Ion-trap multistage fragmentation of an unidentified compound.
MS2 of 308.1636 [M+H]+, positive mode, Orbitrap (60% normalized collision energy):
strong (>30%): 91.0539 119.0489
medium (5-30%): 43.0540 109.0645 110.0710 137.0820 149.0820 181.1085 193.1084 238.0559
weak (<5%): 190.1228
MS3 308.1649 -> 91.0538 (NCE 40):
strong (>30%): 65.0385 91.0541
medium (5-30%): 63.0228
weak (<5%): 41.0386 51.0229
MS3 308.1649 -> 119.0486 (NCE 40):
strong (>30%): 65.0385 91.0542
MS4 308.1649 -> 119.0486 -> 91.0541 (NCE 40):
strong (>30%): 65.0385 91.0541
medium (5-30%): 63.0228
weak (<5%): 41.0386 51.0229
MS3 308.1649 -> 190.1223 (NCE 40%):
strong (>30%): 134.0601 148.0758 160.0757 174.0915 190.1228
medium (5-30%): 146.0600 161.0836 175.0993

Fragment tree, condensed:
C20H22NO2+ -(C13H15NO2)-> C7H7+
C20H22NO2+ -(C12H15NO)-> C8H7O+ -(CO)-> C7H7+
C20H22NO2+ -(C8H6O)-> C12H16NO+
- Empirical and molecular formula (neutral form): C20H21NO2
- Can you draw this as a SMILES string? C1(C)(C)C=C(C)c2cc(OC(=O)c3cccc(C)c3)ccc2N1
